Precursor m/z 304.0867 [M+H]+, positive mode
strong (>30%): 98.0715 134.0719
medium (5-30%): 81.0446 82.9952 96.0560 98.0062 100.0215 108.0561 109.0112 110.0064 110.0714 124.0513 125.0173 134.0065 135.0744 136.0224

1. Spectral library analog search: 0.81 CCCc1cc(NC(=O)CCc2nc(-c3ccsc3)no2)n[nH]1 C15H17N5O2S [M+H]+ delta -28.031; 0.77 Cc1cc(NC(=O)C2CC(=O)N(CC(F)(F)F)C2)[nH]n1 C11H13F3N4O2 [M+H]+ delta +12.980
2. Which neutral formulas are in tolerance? C11H7F2N9 (+0.6 ppm), C21H9N3 (-0.7 ppm), C13H13N5O2S (+1.4 ppm), C12H15ClF5N (-6.3 ppm), C15H14ClN3O2 (+6.5 ppm); 49 CHNOPSFCl formulas within 10 ppm
3. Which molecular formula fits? C13H13N5O2S
4. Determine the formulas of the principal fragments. 134.0719 C7H8N3+, 125.0173 C5H5N2S+, 108.0561 C5H6N3+, 98.0715 C4H8N3+, 81.0446 C4H5N2+
5. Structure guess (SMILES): Cn1ccc(NC(=O)CCc2nc(-c3ccsc3)no2)n1
6. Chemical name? N-(1-methyl-1H-pyrazol-3-yl)-3-[3-(thiophen-3-yl)-1,2,4-oxadiazol-5-yl]propanamide
7. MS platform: Bruker timsTOF Pro 2
8. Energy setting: 60 eV
9. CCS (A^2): 169.8
